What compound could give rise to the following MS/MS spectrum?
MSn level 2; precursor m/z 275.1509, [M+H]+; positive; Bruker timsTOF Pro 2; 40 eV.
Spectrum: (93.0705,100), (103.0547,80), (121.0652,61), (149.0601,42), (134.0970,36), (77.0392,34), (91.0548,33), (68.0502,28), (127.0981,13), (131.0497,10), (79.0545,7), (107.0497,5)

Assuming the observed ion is [M+H]+, M is 275.1509 - 1.0073 = 274.1436 Da.
13 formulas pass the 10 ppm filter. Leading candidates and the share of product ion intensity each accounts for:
C11H19FN4O3 -1.8 ppm, 71%
C14H18N4O2 +2.4 ppm, 100%
C12H23N2O3P -3.7 ppm, 68%
C9H19ClN8 +5.5 ppm, 82%
C11H22N4O2S -9.9 ppm, 71%
Most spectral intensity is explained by C14H18N4O2; it sits at +2.4 ppm with RDBE 8.
Subformula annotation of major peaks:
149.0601 C9H9O2+, loss of C5H10N4
134.0970 C9H12N+, loss of C5H7N3O2
121.0652 C8H9O+, loss of C6H10N4O
103.0547 C8H7+, loss of C6H12N4O2
93.0705 C7H9+, loss of C7H10N4O2
For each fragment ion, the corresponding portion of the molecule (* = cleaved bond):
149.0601 *C(C(=O)O)c1ccccc1C
134.0970 *C(c1ccccc1C)N(*)C
103.0547 *C(*)c1ccccc1C
93.0705 *c1ccccc1C
Assigned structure Cc1ccccc1C(C(=O)O)N(C)Cc1cn(C)nn1; molecular formula C14H18N4O2.
